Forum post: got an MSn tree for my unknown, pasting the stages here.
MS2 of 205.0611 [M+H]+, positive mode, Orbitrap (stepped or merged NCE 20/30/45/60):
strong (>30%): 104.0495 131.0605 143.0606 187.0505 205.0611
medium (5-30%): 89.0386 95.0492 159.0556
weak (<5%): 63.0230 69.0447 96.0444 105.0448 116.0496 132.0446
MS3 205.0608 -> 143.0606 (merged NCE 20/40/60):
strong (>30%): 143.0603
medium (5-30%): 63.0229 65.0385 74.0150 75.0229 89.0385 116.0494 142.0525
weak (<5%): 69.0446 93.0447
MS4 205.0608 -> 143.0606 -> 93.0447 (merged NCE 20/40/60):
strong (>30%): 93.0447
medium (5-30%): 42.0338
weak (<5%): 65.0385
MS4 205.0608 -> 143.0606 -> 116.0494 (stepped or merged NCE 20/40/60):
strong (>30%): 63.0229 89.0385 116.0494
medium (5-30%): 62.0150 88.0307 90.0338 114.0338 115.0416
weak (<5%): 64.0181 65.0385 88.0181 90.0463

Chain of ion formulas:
C10H9N2O3+ -(CH2O3)-> C9H7N2+ -(C4H2)-> C5H5N2+
C10H9N2O3+ -(CH2O3)-> C9H7N2+ -(CHN)-> C8H6N+
1. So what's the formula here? C10H8N2O3
2. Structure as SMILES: O=C(O)c1cc(-n2ccnc2)ccc1O
